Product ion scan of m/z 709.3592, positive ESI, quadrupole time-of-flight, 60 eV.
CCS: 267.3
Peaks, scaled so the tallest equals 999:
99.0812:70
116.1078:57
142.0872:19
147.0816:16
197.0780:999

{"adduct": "[2M+H]+", "formula": "C18H24F2N2O3", "precursor_ion": "C36H49F4N4O6+", "fragments": "116.1078 C6H14NO+; 99.0812 C6H11O+", "groups": "urea, benzene ring", "smiles": "O=C(NCC1CCOCC1)NC1CCCc2cc(OC(F)F)ccc21"}
